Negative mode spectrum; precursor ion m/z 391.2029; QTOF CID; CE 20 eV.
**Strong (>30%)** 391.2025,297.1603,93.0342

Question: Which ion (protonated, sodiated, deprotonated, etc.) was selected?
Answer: [M-H]-
Question: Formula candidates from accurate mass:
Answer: C24H28N2O3 (+0.5 ppm), C12H28F4N8S (+2.0 ppm), C12H31F2N6O4P (-2.7 ppm); 68 CHNOPSFCl formulas within 10 ppm
Question: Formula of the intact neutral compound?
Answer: C24H28N2O3
Question: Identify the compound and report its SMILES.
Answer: O=C(NCc1ccc(COc2ccccc2)cc1)C1CCN(C(=O)C2CC2)CC1
Question: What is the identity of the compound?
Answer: 1-cyclopropanecarbonyl-N-{[4-(phenoxymethyl)phenyl]methyl}piperidine-4-carboxamide
